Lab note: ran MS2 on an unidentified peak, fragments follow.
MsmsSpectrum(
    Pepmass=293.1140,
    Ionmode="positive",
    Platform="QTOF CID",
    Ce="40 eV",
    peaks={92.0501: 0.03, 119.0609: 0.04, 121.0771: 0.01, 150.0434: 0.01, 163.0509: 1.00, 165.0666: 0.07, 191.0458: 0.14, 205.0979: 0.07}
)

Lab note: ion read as [M+H]+, so M = 293.1140 - 1.0073 = 292.1067 Da.
Accurate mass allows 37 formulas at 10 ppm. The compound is C14H16N2O5 (+2.7 ppm, 8 rings plus double bonds).
Assigned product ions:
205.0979 C11H13N2O2+, loss of C3H4O3
191.0458 C9H7N2O3+, loss of C5H10O2
165.0666 C8H9N2O2+, loss of C6H8O3
163.0509 C8H7N2O2+, loss of C6H10O3
119.0609 C7H7N2+, loss of C7H10O5
Each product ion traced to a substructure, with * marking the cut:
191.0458 *C(=O)Nc1ccc2c(c1)oc(=O)n2C
165.0666 *Nc1ccc2c(c1)oc(=O)n2C
163.0509 *Nc1ccc2c(c1)oc(=O)n2C
Candidate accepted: Cn1c(=O)oc2cc(NC(=O)CC(C)(C)C(=O)O)ccc21, C14H16N2O5.
